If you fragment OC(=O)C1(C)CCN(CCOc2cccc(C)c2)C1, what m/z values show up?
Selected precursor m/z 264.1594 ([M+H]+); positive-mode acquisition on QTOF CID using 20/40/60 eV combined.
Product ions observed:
big peaks, over 30%: 156.1024 [C8H14NO2+] 218.1542 [C14H20NO+] 264.1597 [C15H22NO3+]
mid-size peaks, 5 to 30%: 84.0807 [C5H10N+] 91.0545 [C7H7+] 95.0734 [C6H9N+] 96.0811 [C6H10N+] 110.0969 [C7H12N+] 135.0807 [C9H11O+] 246.1490 [C15H20NO2+]
small peaks, up to 5%: 68.0493 [C4H6N+] 81.0699 [C6H9+] 82.0653 [C5H8N+] 94.0654 [C6H8N+] 107.0860 [C8H11+] 115.0546 [C9H7+]
Collision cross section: 165.3
